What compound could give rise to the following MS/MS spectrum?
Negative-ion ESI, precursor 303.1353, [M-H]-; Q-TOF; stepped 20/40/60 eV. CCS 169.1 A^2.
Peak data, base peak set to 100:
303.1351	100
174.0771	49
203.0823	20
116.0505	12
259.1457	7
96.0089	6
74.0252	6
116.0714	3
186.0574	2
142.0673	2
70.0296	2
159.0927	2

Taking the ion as [M-H]-, the neutral mass is 303.1353 + 1.0073 = 304.1426 Da.
Mass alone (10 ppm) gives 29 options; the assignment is C16H20N2O4, error +0.9 ppm, RDBE 8.
Fragment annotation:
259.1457 C15H19N2O2-, loss of carbon dioxide (CO2)
203.0823 C11H11N2O2-, loss of C5H8O2
174.0771 C7H12NO4-, loss of C9H7N
116.0505 C8H6N-, loss of C8H13NO4
96.0089 C4H2NO2-, loss of C12H17NO2
74.0252 C2H4NO2-, loss of C14H15NO2; glycinate
This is 3-(1H-indol-3-yl)-2-[2-(propan-2-yloxy)acetamido]propanoic acid (C16H20N2O4): CC(C)OCC(=O)NC(Cc1c[nH]c2ccccc12)C(=O)O
